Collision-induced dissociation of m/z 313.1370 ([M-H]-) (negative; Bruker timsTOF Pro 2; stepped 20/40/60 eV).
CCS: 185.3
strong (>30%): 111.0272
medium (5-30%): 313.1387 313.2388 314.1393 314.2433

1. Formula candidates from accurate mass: C10H26N4O3S2 (-1.1 ppm), C18H22N2OS (-3.2 ppm), C12H21F3N2O4 (-3.4 ppm); 40 CHNOPSFCl formulas within 10 ppm
2. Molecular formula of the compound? C18H22N2OS
3. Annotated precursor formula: C18H21N2OS-
4. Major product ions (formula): 111.0272 C6H7S-
5. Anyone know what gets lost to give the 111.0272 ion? C12H14N2O
6. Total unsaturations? 9
7. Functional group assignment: amide, aniline nitrogen, benzene ring, pyrrolidine, thiophene
8. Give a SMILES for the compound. CCc1ccc(C(=O)NCC2CCN(c3ccccc3)C2)s1
